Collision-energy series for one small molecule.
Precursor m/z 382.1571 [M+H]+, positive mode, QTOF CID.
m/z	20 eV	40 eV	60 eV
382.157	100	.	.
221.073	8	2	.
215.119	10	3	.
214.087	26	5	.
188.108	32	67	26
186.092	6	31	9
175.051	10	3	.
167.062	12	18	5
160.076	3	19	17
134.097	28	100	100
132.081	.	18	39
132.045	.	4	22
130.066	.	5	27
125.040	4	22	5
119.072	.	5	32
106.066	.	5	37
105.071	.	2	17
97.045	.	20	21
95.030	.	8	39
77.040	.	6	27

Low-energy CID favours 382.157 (C21H21FN3O3+), whereas high-energy CID favours 134.097 (C9H12N+).
Question: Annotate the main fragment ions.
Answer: 186.092 C12H12NO+; 167.062 C8H8FN2O+; 160.076 C10H10NO+; 134.097 C9H12N+; 132.081 C9H10N+; 132.045 C8H6NO+; 125.040 C7H6FO+; 97.045 C6H6F+
Question: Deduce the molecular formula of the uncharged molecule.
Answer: C21H20FN3O3
Question: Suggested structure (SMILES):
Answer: c1(COc2ccccc2F)noc(C2CC(=O)N(c3ccc(CC)cc3)C2)n1
